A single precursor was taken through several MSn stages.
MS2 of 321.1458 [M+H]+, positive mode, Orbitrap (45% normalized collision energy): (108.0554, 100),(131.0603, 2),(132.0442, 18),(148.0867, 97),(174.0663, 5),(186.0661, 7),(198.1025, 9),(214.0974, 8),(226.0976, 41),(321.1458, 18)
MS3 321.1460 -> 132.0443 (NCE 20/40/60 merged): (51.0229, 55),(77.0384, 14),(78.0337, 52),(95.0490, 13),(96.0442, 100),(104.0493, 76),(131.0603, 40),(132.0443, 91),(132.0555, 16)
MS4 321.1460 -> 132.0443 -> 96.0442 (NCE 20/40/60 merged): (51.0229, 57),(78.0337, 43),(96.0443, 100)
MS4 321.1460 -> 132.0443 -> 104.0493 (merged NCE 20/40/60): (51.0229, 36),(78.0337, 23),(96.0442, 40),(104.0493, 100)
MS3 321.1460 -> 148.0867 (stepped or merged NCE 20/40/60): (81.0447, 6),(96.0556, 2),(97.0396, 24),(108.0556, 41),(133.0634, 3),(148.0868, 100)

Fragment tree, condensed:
C17H17N6O+ -(C9H11N5)-> C8H6NO+ -(C3)-> C5H6NO+
C17H17N6O+ -(C9H11N5)-> C8H6NO+ -(CO)-> C7H6N+
C17H17N6O+ -(C9H7N3O)-> C8H10N3+
1. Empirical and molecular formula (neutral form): C17H16N6O
2. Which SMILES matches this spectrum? O=c1ccc(-c2ccncc2)nn1CC1CN(c2ncccn2)C1
